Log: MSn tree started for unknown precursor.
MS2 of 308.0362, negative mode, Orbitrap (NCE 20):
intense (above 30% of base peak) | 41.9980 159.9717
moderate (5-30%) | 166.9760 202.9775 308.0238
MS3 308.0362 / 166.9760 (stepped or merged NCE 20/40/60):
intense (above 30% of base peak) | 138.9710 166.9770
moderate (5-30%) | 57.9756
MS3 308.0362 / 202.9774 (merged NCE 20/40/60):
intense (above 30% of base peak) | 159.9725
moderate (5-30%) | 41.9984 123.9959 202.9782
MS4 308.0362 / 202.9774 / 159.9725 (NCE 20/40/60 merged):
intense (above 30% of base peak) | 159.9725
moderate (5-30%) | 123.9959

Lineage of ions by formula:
C14H12Cl2N3O-, minus C7H7N gives C7H5Cl2N2O-, minus CHNO gives C6H4Cl2N-
1. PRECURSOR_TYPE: [M-H]-
2. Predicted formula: C14H13Cl2N3O
3. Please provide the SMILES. c1(Cl)ccc(NC(=O)NCCc2ccncc2)cc1Cl
